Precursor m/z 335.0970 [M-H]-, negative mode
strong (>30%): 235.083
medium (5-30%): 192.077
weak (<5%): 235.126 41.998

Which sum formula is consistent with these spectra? C12H15F3N4O4
Which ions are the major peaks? 235.083 C10H11N4O3-, 192.077 C9H10N3O2-
Write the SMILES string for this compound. Cn1c(=O)cc(N2CCC(NC(=O)OCC(F)(F)F)C2)[nH]c1=O
Instrument: Orbitrap ID-X
Energy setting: 15% (normalized)
